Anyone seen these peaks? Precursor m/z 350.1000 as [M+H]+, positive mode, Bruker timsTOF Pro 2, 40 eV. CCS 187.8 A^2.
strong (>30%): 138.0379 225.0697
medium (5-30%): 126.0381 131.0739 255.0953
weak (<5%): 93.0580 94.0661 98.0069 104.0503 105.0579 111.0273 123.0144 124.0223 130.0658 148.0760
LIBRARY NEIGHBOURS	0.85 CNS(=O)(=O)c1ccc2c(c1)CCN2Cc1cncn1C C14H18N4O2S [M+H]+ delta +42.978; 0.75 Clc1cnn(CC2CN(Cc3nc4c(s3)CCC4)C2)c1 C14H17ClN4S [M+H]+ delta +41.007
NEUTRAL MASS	349.0919
FORMULA	C16H19N3O2S2
FRAGMENTS	255.0953 C15H15N2S+; 225.0697 C10H13N2O2S+; 138.0379 C7H8NS+; 131.0739 C9H9N+; 130.0658 C9H8N+; 126.0381 C6H8NS+
GROUPS	aniline nitrogen, sulfonamide, benzene ring, thiazole
SMILES	c12cc(S(=O)(=O)NC)ccc1N(Cc1cnc(C3CC3)s1)CC2
